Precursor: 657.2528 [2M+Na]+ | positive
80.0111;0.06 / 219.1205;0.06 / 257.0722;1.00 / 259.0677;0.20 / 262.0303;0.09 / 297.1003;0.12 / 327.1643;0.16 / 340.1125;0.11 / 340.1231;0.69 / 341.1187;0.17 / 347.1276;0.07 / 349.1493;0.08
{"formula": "C15H19N5OS", "precursor_ion": "C30H38N10NaO2S2+", "smiles": "CC(SCc1nnnn1C1CC1)C(=O)N(C)c1ccccc1", "name": "2-{[(1-cyclopropyl-1H-1,2,3,4-tetrazol-5-yl)methyl]sulfanyl}-N-methyl-N-phenylpropanamide", "instrument": "Bruker timsTOF Pro 2", "collision_energy": "60 eV", "ccs": "256.1"}
